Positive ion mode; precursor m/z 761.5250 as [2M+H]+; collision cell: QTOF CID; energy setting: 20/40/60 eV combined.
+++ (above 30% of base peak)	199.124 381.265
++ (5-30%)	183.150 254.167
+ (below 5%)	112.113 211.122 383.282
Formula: C23H32N4O
Precursor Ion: C46H65N8O2+
Fragments: 381.265 C23H33N4O+, 254.167 C16H20N3+, 199.124 C13H15N2+
Groups: amide, tertiary amine, benzene ring, imidazole
Smiles: CC(C(=O)NC1CCCCC1)N1CCc2c(ncn2CCc2ccccc2)C1
Name: N-cyclohexyl-2-[1-(2-phenylethyl)-1H,4H,5H,6H,7H-imidazo[4,5-c]pyridin-5-yl]propanamide
